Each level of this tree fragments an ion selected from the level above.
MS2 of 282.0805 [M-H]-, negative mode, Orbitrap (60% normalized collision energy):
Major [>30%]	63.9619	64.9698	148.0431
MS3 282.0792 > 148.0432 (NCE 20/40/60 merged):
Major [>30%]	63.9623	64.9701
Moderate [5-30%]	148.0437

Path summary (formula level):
C13H16NO4S- -(C8H6O2)-> C5H10NO2S-
formula: C13H17NO4S
smiles: C1CCN(S(=O)(=O)c2ccc(C)c(C(=O)O)c2)CC1
